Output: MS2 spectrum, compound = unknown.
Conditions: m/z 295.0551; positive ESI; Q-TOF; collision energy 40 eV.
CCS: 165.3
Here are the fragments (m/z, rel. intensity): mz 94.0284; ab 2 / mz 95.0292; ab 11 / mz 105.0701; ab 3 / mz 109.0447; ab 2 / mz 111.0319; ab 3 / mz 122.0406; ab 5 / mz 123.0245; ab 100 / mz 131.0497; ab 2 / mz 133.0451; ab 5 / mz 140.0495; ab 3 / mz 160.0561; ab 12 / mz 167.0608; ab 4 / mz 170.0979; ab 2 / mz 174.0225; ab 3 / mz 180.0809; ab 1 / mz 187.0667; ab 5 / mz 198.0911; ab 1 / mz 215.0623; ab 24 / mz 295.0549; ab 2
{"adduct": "[M+H]+", "precursor_ion": "C13H12FN2O3S+", "fragments": "215.0623 C12H8FN2O+; 123.0245 C7H4FO+; 95.0292 C6H4F+", "diagnostic_ions": "109.0447 = fluorobenzyl", "formula": "C13H11FN2O3S", "smiles": "CS(=O)(=O)c1ccc(NC(=O)c2ccccc2F)cn1", "name": "2-fluoro-N-(6-methanesulfonylpyridin-3-yl)benzamide"}
